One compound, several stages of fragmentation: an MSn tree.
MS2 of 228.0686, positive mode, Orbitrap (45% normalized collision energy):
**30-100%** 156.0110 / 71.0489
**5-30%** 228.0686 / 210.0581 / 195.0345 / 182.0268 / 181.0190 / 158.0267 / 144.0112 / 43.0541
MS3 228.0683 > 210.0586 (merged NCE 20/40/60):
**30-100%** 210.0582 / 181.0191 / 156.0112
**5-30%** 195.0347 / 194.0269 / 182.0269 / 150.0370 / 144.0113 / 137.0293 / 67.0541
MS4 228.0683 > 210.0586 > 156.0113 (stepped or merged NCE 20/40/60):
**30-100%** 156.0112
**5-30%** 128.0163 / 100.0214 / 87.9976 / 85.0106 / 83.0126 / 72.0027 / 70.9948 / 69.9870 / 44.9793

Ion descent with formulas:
C10H14NO3S+ -(H2O)-> C10H12NO2S+ -(C4H6)-> C6H6NO2S+
1. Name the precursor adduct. [M+H]+
2. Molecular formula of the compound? C10H13NO3S
3. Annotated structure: Cc1nc(C2CCCOC2)sc1C(=O)O
4. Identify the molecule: 4-methyl-2-(oxan-3-yl)-1,3-thiazole-5-carboxylic acid
